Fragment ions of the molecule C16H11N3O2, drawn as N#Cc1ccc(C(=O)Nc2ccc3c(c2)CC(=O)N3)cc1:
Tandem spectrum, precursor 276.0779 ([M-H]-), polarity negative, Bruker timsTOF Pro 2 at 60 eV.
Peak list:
masses: [102.035, 130.030, 173.036, 118.029, 145.039]
heights: [100, 31, 20, 4, 3]
annotation: ["C7H4N-", "C8H4NO-", "C9H5N2O2-", "C7H4NO-", "C8H5N2O-"]
Ion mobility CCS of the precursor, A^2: 166.5
